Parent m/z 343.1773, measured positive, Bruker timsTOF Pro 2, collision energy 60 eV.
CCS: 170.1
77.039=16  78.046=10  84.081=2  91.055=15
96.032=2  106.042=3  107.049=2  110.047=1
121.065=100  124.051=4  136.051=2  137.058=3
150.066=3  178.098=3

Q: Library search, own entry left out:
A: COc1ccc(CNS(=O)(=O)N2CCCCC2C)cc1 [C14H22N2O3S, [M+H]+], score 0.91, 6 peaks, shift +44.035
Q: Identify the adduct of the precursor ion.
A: [M+H]+
Q: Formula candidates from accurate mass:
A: C18H22N4O3 (+2.4 ppm), C18H30O2S2 (+3.8 ppm), C10H26N6O5S (+4.3 ppm), C11H27N4O6P (+9.4 ppm); 46 CHNOPSFCl formulas within 10 ppm
Q: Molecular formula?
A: C18H22N4O3
Q: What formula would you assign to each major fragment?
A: 121.065 C8H9O+; 91.055 C7H7+; 77.039 C6H5+
Q: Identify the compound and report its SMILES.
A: COc1ccc(CNC(=O)C2CCN(c3cc(O)ncn3)CC2)cc1
